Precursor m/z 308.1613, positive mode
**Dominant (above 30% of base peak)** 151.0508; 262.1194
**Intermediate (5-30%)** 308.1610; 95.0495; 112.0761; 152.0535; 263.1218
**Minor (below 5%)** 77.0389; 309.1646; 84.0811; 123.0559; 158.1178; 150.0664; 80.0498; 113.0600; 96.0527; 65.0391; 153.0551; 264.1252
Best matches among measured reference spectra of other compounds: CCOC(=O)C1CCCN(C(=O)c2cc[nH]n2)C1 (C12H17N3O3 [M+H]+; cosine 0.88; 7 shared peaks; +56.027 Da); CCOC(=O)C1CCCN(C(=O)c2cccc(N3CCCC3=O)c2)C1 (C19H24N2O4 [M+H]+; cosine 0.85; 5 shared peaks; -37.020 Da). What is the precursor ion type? [M+H]+. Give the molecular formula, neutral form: C15H21N3O4. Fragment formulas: 262.1194 C13H16N3O3+; 151.0508 C7H7N2O2+; 112.0761 C6H10NO+; 95.0495 C6H7O+; 77.0389 C6H5+. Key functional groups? ester; amide; piperidine. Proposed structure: CCOC(=O)C1CCCN(C(=O)c2c(C)c(C)n[nH]c2=O)C1. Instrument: Bruker timsTOF Pro 2. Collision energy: 20/40/60 eV combined. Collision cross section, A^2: 168.1.
